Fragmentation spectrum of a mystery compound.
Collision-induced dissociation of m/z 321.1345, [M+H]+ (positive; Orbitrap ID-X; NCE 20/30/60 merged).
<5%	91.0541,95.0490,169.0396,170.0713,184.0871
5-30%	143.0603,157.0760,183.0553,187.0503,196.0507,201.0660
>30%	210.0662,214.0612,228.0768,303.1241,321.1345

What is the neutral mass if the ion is [M+H]+? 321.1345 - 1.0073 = 320.1272 Da.
With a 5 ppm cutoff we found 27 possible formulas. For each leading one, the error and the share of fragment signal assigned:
C18H16N4O2 -0.3 ppm, 100%
C9H18FN8O2P -0.7 ppm, 92%
C10H18ClFN8O -1.2 ppm, 84%
Going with C18H16N4O2 here - most fragments fit it, -0.3 ppm off, RDBE 13.
Explaining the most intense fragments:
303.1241 C18H15N4O+, loss of water (H2O)
228.0768 C12H10N3O2+, loss of C6H7N
214.0612 C11H8N3O2+, loss of C7H9N
210.0662 C12H8N3O+, loss of C6H9NO
196.0507 C11H6N3O+, loss of C7H11NO
Interpreted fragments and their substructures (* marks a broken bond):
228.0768 *C(=O)c1nc[nH]c1C(=O)Nc1ccc(C)cc1
214.0612 *C(=O)c1[nH]cnc1C(=O)Nc1ccccc1
Structure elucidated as Cc1ccc(NC(=O)c2[nH]cnc2C(=O)Nc2ccccc2)cc1; its formula is C18H16N4O2.
